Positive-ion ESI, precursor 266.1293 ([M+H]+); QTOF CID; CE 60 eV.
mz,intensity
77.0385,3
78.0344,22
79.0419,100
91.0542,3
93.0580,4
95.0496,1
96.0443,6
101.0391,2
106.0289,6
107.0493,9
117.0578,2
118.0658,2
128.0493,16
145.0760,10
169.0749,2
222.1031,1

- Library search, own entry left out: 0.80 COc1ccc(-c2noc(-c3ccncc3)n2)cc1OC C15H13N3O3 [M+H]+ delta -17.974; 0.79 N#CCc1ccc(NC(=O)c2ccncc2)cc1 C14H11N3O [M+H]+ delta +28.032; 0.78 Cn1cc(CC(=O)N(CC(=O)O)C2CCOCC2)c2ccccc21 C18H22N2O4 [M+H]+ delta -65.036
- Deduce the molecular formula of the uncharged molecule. C16H15N3O
- Class-specific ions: 77.0385 = phenyl
- What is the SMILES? CC(C)(C#N)c1ccc(NC(=O)c2ccncc2)cc1
- Name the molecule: N-[4-(1-cyano-1-methylethyl)phenyl]pyridine-4-carboxamide
